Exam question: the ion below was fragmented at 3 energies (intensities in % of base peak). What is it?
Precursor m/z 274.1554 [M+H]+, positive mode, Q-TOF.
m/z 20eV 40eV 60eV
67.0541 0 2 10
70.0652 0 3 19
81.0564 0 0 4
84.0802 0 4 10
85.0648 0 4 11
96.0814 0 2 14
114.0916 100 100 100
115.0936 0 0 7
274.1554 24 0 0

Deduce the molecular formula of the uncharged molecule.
C15H19N3O2
Canonical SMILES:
N#Cc1ccc(NC(=O)CCN2CCCC2CO)cc1
So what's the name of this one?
N-(4-cyanophenyl)-3-[(2S)-2-(hydroxymethyl)pyrrolidin-1-yl]propanamide
